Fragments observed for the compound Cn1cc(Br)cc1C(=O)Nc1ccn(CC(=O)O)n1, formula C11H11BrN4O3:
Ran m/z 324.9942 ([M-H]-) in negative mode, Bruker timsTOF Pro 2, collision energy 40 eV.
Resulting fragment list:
- big peaks [>30%]: 200.967 [C6H6BrN2O-]
- mid-size peaks [5-30%]: 78.918 [Br-]	157.961 [C5H5BrN-]	225.963
- small peaks [<5%]: 108.018
Ion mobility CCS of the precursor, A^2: 185.9
